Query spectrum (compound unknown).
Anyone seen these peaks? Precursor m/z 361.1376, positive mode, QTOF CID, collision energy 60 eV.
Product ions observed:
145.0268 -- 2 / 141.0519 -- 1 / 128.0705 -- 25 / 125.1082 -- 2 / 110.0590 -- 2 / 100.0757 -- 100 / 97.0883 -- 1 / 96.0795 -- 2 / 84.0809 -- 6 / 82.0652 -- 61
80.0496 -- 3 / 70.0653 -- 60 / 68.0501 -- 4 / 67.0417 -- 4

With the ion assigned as [M+H]+, the free molecule has mass 361.1376 - 1.0073 = 360.1303.
Formula: C16H19F3N2O4, +1.8 ppm, RDBE 7 (one of 97 candidates at 10 ppm).
Diagnostic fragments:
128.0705 C6H10NO2+, loss of C10H10F3NO2
100.0757 C5H10NO+, loss of C11H10F3NO3
84.0809 C5H10N+, loss of C11H10F3NO4
82.0652 C5H8N+, loss of C11H12F3NO4
70.0653 C4H8N+, loss of C12H12F3NO4; pyrrolinium (proline/pyrrolidine immonium)
68.0501 C4H6N+, loss of C12H14F3NO4
67.0417 C4H5N+, loss of C12H15F3NO4
The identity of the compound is O=C(CN1CCCC1C(=O)O)NCCOc1ccc(C(F)(F)F)cc1, formula C16H19F3N2O4.
